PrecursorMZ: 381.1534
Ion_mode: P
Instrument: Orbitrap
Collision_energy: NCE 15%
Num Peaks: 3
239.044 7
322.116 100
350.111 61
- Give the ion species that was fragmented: [M+H]+
- From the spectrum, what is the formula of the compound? C18H19F3N4O2
- Please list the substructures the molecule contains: amide; benzene ring; pyrazole; trifluoromethyl
- Which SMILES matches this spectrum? CNC(=O)C1(NC(=O)c2cccc(-n3nccc3C(F)(F)F)c2)CCCC1
